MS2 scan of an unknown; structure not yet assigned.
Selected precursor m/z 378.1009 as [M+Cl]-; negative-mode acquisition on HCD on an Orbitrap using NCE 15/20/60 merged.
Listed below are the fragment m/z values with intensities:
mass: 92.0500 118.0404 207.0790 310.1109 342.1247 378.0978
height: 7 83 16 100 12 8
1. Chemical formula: C21H17N3O2
2. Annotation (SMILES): N(Cc1ccc2c(c1)OCO2)c1cccc(-c2nc3ccccc3[nH]2)c1
